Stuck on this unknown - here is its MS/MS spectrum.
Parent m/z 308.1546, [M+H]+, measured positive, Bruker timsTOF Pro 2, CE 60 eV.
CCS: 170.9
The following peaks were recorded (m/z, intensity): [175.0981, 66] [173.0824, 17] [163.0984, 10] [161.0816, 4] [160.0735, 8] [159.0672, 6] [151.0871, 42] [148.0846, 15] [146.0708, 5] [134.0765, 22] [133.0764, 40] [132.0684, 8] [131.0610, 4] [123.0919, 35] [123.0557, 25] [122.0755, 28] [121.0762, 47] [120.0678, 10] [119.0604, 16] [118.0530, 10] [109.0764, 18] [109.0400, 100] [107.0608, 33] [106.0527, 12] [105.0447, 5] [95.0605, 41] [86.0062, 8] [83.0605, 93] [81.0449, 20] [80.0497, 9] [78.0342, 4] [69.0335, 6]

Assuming [M+H]+, what neutral mass results? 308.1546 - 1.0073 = 307.1473 Da.
Within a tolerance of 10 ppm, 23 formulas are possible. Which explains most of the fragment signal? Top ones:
C14H21N5OS +2.1 ppm, 97%
C16H22ClN3O +7.1 ppm, 76%
C16H19F2N3O -7.5 ppm, 76%
C14H18FN5O2 +9.3 ppm, 89%
Chosen: C14H21N5OS. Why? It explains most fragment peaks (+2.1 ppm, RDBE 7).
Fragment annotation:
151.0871 C8H11N2O+, loss of C6H11N3S
133.0764 C8H9N2+, loss of C6H13N3OS
123.0919 C7H11N2+, loss of C7H11N3OS
121.0762 C7H9N2+, loss of C7H13N3OS
109.0400 C5H5N2O+, loss of C9H17N3S
95.0605 C5H7N2+, loss of C9H15N3OS
83.0605 C4H7N2+, loss of C10H15N3OS
Observed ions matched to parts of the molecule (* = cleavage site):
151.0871 *C1CCOC1c1nccn1C
109.0400 *OC(*)c1nccn1C
95.0605 *C(*)c1nccn1C
83.0605 *c1nccn1C
Spectrum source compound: Cn1ccnc1C1OCCC1Nc1nc(C(C)(C)C)ns1, C14H21N5OS.
